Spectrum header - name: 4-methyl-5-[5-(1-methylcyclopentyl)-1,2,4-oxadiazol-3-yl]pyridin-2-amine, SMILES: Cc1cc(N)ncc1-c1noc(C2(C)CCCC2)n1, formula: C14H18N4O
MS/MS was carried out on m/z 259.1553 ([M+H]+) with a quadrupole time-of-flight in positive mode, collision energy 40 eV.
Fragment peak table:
strong (>30%): 83.086 [C6H11+] 132.056 [C7H6N3+] 134.072 [C7H8N3+] 148.075 149.083 [C7H9N4+] 150.067 259.156 [C14H19N4O+]
medium (5-30%): 78.035 [C5H4N+] 94.053 [C5H6N2+] 95.061 [C5H7N2+] 105.045 [C6H5N2+] 117.045 [C7H5N2+] 120.056 122.072 131.048 133.064 147.067 [C7H7N4+] 159.067 [C8H7N4+] 216.101 [C11H12N4O+] 243.125 [C13H15N4O+]
CCS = 168.7
